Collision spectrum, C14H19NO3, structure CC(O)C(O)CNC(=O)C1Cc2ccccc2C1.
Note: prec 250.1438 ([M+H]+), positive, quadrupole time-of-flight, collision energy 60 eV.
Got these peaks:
91.0546 64 C7H7+
115.0546 100 C9H7+
117.0704 52 C9H9+
Ion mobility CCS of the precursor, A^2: 157.2
